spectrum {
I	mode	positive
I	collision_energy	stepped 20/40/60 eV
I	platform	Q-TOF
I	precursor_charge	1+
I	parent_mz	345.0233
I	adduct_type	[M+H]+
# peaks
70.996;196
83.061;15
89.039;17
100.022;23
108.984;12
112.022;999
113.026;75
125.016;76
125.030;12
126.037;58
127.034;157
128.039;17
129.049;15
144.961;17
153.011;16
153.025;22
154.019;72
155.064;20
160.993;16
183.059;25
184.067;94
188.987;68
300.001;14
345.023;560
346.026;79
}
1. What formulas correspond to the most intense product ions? 188.987 C8H7Cl2O+; 184.067 C8H12N2OS+; 125.016 C7H6Cl+; 112.022 C5H6NS+
2. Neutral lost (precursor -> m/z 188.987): C6H8N2OS
3. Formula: C14H14Cl2N2O2S
4. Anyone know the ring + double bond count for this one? 8
5. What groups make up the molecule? amide, benzene ring, thiazole, aryl chloride
6. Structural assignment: Cc1nc(CNC(=O)C(C)Oc2cccc(Cl)c2Cl)cs1
